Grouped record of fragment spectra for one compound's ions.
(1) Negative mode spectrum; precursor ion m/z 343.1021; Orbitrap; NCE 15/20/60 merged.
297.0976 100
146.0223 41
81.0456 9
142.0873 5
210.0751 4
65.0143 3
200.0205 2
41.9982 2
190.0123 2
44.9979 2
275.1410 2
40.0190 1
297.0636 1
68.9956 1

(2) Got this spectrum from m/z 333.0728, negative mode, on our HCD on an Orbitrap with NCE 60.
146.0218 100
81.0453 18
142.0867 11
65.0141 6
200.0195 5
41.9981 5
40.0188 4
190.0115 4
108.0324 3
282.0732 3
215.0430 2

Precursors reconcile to 298.1039 from 343.1021 as [M+HCOO]-; 298.1034 from 333.0728 as [M+Cl]-.
Question: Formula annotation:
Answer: C13H13F3N4O
Question: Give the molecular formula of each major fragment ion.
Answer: from the [M+Cl]- precursor, 146.0218 C6H3F3N-, 81.0453 C4H5N2-, 65.0141 C3HN2-, 41.9981 CNO-, 40.0188 C2H2N-
Question: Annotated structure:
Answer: Cc1cc(C(=O)NC(C)c2ccc(C(F)(F)F)nc2)n[nH]1
